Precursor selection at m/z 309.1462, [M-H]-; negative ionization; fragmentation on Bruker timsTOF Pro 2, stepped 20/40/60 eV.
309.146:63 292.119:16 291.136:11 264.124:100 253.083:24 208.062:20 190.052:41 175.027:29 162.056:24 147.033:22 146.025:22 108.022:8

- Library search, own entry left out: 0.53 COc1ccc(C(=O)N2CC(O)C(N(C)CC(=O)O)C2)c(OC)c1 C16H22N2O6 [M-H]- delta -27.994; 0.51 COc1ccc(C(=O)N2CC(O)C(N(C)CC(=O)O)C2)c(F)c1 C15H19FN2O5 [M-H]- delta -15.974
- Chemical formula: C15H22N2O5
- For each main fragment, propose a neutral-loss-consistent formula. 264.124 C14H18NO4-; 253.083 C11H13N2O5-; 190.052 C10H8NO3-; 162.056 C9H8NO2-; 146.025 C8H4NO2-
- What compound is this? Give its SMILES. COc1ccc(C(=O)NCC(O)C(N)=O)c(OCC(C)C)c1
- Which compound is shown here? 2-hydroxy-3-{[4-methoxy-2-(2-methylpropoxy)phenyl]formamido}propanamide
